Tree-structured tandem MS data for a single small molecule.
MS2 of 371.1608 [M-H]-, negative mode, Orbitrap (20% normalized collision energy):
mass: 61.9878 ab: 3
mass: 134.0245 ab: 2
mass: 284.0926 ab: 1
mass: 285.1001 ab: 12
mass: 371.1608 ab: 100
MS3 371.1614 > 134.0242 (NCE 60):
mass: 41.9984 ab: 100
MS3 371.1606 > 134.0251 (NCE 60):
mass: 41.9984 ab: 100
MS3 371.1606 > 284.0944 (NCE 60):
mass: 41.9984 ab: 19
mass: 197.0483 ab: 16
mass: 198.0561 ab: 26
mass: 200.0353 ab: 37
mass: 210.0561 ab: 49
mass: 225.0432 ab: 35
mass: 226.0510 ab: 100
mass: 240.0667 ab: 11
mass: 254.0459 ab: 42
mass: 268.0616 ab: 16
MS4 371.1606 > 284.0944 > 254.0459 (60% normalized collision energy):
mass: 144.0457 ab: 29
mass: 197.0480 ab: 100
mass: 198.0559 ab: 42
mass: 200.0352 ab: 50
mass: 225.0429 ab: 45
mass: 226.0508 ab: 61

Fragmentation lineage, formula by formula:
C20H23N2O5- -(C13H19NO3)-> C7H4NO2-
C20H23N2O5- -(C13H19NO3)-> C7H4NO2-
C20H23N2O5- -(C4H9NO)-> C16H14NO4- -(C2H6)-> C14H8NO4-
1. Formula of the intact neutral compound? C20H24N2O5
2. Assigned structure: COc1cc(C(=O)Nc2cccc(OCC(=O)N(C)C)c2)cc(OC)c1C
